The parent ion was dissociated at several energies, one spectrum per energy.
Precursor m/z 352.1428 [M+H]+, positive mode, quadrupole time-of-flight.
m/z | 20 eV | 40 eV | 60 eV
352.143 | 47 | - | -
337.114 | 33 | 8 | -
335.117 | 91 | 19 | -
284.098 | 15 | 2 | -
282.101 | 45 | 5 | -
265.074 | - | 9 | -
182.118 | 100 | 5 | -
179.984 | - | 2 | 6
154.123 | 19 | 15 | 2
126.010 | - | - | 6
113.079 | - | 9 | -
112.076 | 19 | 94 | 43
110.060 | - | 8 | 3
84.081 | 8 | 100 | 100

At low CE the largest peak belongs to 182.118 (C10H16NO2+); by high CE, 84.081 (C5H10N+) is largest.
Top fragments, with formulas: 335.117 C17H20ClN2O3+, 282.101 C13H17ClN3O2+, 182.118 C10H16NO2+, 154.123 C9H16NO+, 112.076 C6H10NO+, 84.081 C5H10N+
Molecular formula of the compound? C17H22ClN3O3
SMILES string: CC(C)C(=O)N1CCCC(C(=O)Nc2ccc(Cl)c(C(N)=O)c2)C1
Identify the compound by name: N-(3-carbamoyl-4-chlorophenyl)-1-(2-methylpropanoyl)piperidine-3-carboxamide
